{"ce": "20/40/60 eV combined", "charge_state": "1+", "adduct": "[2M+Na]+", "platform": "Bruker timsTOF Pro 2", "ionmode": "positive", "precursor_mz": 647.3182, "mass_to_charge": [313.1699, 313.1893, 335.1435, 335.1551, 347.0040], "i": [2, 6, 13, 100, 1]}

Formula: C16H22F2N2O2
